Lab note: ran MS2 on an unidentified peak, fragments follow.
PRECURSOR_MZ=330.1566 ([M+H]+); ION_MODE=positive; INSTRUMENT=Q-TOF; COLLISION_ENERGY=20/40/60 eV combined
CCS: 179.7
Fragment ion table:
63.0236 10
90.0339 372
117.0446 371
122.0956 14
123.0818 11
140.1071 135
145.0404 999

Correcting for [M+H]+, the parent compound comes out at 330.1566 - 1.0073 = 329.1493 Da.
There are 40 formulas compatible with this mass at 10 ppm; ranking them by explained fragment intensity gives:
C16H19N5O3 +1.6 ppm, 100%
C13H20FN5O4 -1.8 ppm, 100%
C14H21F2N5S +2.3 ppm, 100%
C10H20N9O2P +4.8 ppm, 100%
C14H18F3N5O +9.0 ppm, 100%
Tie-break: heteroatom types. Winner C16H19N5O3 (+1.6 ppm, RDBE 10); runner-up C13H20FN5O4 needs more element kinds.
Candidate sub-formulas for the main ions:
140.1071 C8H14NO+, loss of C8H6N4O2
90.0339 C6H4N+, loss of C10H16N4O3
Verdict: O=C(O)CCC1CCCCN1C(=O)c1cccc(-n2cnnn2)c1 (formula C16H19N5O3).
